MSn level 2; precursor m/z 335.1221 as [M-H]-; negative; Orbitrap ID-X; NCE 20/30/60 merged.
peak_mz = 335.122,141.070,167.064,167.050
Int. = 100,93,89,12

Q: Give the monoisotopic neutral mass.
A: 336.1296
Q: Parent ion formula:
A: C20H19N2OS-
Q: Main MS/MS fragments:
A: 167.064 C8H11N2S-; 167.050 C12H7O-; 141.070 C11H9-
Q: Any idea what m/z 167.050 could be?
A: C12H7O-
Q: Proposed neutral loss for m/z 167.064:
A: C12H8O
Q: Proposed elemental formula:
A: C20H20N2OS
Q: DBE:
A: 12
Q: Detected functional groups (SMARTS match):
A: amide, benzene ring, thiazole
Q: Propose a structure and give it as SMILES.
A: CC1CCc2nc(NC(=O)Cc3cccc4ccccc34)sc2C1
